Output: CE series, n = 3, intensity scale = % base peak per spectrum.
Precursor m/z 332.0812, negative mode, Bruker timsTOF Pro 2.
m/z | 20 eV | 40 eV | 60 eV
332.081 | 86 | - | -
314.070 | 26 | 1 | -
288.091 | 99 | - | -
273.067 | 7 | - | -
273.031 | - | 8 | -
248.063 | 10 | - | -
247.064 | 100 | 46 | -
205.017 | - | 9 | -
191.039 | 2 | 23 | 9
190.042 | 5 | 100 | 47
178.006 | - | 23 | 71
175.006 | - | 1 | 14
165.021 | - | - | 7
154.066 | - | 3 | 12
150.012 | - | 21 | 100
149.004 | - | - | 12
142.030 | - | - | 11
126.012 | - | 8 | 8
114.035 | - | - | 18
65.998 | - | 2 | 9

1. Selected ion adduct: [M-H]-
2. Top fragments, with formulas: 314.070 C16H13ClN3O2-; 288.091 C15H15ClN3O-; 191.039 C10H8ClN2-; 175.006 C9H4ClN2-
3. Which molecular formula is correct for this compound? C16H16ClN3O3
4. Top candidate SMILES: c1(Cl)ccc(-n2cc(C(=O)N(CC(=O)O)C3CC3)c(C)n2)cc1
